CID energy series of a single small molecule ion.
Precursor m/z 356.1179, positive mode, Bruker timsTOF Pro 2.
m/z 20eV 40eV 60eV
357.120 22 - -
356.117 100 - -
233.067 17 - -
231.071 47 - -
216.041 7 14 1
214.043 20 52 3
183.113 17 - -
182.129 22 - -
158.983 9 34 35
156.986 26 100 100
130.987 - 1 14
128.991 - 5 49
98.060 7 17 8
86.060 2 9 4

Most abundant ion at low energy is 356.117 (C16H20ClFN3O3+); at high energy it is 156.986 (C7H3ClFO+).
{"adduct": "[M+H]+", "fragments": "231.071 C10H13ClFN2O+; 214.043 C10H10ClFNO+; 182.129 C9H16N3O+; 156.986 C7H3ClFO+; 128.991 C6H3ClF+; 98.060 C5H8NO+", "formula": "C16H19ClFN3O3", "smiles": "CC(CNC(=O)C1CCCC(=O)N1)NC(=O)c1ccc(F)cc1Cl"}
